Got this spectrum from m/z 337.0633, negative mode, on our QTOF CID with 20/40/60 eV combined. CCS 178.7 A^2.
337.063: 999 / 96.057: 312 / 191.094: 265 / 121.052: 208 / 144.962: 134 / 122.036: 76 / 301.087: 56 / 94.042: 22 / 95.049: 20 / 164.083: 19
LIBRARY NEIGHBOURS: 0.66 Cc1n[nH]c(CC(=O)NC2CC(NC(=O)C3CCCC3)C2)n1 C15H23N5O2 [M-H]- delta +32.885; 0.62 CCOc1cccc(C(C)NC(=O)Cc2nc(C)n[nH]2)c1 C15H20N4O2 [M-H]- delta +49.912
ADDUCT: [M-H]-
CANDIDATE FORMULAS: C15H16Cl2N4O (+1.4 ppm), C19H7FN6 (-3.1 ppm), C12H19ClF4O2S (-7.3 ppm), C14H17ClF2O5 (-7.9 ppm); 111 CHNOPSFCl formulas within 10 ppm
FORMULA: C15H16Cl2N4O
RDBE: 9
GROUPS: amide, benzene ring, aryl chloride
SMILES: Cc1n[nH]c(CC(=O)NC(c2c(Cl)cccc2Cl)C2CC2)n1
